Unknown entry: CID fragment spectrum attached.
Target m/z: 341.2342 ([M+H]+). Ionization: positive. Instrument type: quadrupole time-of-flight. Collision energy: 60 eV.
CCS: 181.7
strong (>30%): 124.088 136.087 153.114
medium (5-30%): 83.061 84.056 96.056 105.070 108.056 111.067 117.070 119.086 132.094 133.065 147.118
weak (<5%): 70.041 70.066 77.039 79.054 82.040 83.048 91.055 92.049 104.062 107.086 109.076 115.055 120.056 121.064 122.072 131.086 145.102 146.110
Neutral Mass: 340.2263
Precursor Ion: C20H29N4O+
Fragments: 153.114 C7H13N4+, 136.087 C7H10N3+, 132.094 C10H12+, 124.088 C6H10N3+, 117.070 C9H9+
Formula: C20H28N4O
Rdbe: 9
Groups: amide, benzene ring
Smiles: CC(C)(C)c1ccc(CCC(=O)NCCc2nncn2C2CC2)cc1
